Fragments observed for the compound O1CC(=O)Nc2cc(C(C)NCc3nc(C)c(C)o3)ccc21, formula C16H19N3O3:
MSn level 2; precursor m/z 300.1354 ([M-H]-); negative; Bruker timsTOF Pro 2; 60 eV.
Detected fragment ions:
{"mz_array": [174.0562,144.0458,146.0615,147.0566,175.0647,119.0504,145.0405,120.0450,175.0523,143.0248,118.0286], "intensity_array": [100,52,44,23,12,12,12,11,6,4,4], "label": ["C10H8NO2-","C9H6NO-","C9H8NO-","C8H7N2O-","C10H9NO2-","C8H7O-","C8H5N2O-","C7H6NO-","C9H7N2O2-","","C7H4NO-"]}
